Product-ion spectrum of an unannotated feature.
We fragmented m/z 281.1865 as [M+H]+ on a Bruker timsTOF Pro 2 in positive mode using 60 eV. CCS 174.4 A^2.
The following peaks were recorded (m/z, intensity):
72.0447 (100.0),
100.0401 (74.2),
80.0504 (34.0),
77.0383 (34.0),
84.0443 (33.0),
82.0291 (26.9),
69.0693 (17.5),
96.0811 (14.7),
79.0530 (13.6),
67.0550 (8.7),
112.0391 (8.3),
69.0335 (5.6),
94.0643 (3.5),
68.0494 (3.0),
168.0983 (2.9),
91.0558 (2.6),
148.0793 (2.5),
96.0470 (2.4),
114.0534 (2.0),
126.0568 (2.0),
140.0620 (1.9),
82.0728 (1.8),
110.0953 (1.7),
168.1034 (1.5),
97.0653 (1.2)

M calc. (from [M+H]+): 281.1865 - 1.0073 = 280.1792 Da
My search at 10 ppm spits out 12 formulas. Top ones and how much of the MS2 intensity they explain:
C15H24N2O3 +1.9 ppm, 97%
C9H25N6O2P +5.6 ppm, 65%
C13H21FN6 -7.0 ppm, 76%
C8H21FN8O2 +7.4 ppm, 75%
With C15H24N2O3, the peak at m/z 100.0401 becomes C4H6NO2+; with C13H21FN6 it stays unassigned.
Final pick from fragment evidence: C15H24N2O3, at +1.9 ppm, RDBE 5.
MS2 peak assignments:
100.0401 C4H6NO2+, loss of C11H19NO
84.0443 C4H6NO+, loss of C11H19NO2
80.0504 C5H6N+, loss of C10H19NO3
77.0383 C6H5+, loss of C9H20N2O3
72.0447 C3H6NO+, loss of C12H19NO2
Solution: N-cyclopentyl-4-(3-cyclopropyl-3-hydroxyazetidin-1-yl)-4-oxobutanamide (C15H24N2O3), SMILES O=C(CCC(=O)N1CC(O)(C2CC2)C1)NC1CCCC1.
